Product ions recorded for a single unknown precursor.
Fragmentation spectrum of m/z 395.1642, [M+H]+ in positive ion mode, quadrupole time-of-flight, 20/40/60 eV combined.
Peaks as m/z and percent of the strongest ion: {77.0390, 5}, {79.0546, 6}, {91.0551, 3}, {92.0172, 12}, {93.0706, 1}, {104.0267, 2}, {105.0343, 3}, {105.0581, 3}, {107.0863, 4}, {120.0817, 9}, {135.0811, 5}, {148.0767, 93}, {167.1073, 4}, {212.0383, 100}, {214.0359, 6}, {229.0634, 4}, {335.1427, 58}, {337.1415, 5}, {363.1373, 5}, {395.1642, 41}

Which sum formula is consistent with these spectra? C19H26N2O5S. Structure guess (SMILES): COC(=O)C1CC2CCCCC2N1C(=O)c1ccc(S(=O)(=O)N(C)C)cc1.
